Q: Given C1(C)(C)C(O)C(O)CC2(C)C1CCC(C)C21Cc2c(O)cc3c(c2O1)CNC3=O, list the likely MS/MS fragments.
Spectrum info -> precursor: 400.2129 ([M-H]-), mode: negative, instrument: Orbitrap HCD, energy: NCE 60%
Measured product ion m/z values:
41.9982 (5), 134.0246 (5), 148.0403 (46), 149.0481 (5), 163.0274 (18), 164.0351 (4), 175.0273 (5), 176.0350 (39), 177.0430 (100), 209.0325 (9), 400.2126 (8)
